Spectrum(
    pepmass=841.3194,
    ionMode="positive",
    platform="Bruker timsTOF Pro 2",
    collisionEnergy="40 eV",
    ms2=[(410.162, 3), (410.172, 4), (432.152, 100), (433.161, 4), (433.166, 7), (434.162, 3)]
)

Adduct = [2M+Na]+
Formula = C22H23N3O5
